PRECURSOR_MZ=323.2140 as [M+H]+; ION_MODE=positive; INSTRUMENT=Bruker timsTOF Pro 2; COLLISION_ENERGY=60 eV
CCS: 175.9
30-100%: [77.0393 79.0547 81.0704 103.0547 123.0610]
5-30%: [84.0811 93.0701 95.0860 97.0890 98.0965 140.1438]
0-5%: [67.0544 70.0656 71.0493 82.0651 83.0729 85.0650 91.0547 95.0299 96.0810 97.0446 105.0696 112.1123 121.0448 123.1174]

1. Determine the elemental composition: C18H27FN2O2
2. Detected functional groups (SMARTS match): alcohol; urea; benzene ring; pyrrolidine; aryl fluoride
3. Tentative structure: CC(C)CC1(CO)CCCN1C(=O)NCCc1ccc(F)cc1
